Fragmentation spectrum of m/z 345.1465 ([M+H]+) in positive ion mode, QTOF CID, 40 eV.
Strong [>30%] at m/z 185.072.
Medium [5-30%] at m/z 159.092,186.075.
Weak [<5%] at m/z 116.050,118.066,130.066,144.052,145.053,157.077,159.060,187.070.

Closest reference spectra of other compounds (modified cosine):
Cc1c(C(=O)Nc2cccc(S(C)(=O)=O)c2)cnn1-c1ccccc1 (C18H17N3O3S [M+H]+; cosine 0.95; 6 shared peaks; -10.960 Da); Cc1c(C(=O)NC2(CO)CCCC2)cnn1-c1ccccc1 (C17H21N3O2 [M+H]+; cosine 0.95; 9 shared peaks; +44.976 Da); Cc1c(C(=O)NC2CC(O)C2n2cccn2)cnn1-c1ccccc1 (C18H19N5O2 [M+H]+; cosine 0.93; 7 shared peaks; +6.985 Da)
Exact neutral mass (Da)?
344.1386
So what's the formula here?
C19H16N6O
Precursor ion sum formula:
C19H17N6O+
Annotated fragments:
185.072 C11H9N2O+, 159.092 C10H11N2+
Translate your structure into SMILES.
Cc1c(C(=O)Nc2cccc(-c3nnc[nH]3)c2)cnn1-c1ccccc1
